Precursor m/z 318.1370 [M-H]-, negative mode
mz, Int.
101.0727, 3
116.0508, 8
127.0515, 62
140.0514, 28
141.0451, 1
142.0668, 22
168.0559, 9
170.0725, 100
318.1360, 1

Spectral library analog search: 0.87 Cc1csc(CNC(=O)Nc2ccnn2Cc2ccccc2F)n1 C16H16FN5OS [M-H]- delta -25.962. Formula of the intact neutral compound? C15H18FN5O2. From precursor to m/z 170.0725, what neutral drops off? C5H9FN2O2. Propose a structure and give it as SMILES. CC(=O)NCCNC(=O)Nc1ccnn1Cc1ccccc1F. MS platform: Bruker timsTOF Pro 2. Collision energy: 20/40/60 eV combined. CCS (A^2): 177.8.
